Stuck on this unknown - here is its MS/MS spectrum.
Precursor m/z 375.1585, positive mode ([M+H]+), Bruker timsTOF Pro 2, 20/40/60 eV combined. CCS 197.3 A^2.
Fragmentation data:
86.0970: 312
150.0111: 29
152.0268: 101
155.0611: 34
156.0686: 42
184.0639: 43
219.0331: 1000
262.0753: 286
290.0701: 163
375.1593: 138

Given [M+H]+, one obtains M = 375.1585 - 1.0073 = 374.1512 Da.
Within 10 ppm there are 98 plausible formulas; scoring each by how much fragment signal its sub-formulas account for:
C14H20F2N6O4 -0.5 ppm, 100%
C19H23ClN4O2 +0.7 ppm, 100%
C18H23N4O3P +1.2 ppm, 100%
C19H23ClN4O2 and C14H20F2N6O4 tie on the fragments. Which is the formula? C19H23ClN4O2 (+0.7 ppm, RDBE 10).
Product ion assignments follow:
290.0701 C14H13ClN3O2+, loss of piperidine (C5H11N)
262.0753 C13H13ClN3O+, loss of C6H11NO
219.0331 C11H8ClN2O+, loss of C8H16N2O
156.0686 C10H8N2+, loss of C9H16ClN2O2
155.0611 C10H7N2+, loss of C9H17ClN2O2
86.0970 C5H12N+, loss of C14H12ClN3O2
Assign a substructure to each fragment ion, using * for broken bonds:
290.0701 *C(=O)C(C)NC(=O)c1cnn(-c2ccccc2Cl)c1C
262.0753 *C(C)NC(=O)c1cnn(-c2ccccc2Cl)c1C
219.0331 *C(=O)c1cnn(-c2ccccc2Cl)c1C
156.0686 *c1ccccc1-n1ncc(*)c1C
The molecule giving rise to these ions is Cc1c(C(=O)NC(C)C(=O)N2CCCCC2)cnn1-c1ccccc1Cl (C19H23ClN4O2).
